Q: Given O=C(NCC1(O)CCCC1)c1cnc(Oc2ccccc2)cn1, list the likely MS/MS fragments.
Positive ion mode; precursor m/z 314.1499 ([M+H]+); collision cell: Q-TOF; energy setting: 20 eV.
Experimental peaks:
79.0542, 3 "C6H7+"
81.0703, 22 "C6H9+"
171.0544, 3 "C10H7N2O+"
199.0503, 57 "C11H7N2O2+"
216.0774, 100 "C11H10N3O2+"
217.0661, 2
228.0762, 3 "C12H10N3O2+"
296.1399, 41 "C17H18N3O2+"
